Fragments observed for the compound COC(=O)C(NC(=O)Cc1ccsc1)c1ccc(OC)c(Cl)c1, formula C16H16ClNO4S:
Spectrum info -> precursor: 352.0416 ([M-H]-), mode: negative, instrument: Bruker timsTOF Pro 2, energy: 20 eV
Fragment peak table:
# tall
320.016 304.993
# medium
352.043 337.019 276.997 151.991
# short
276.025
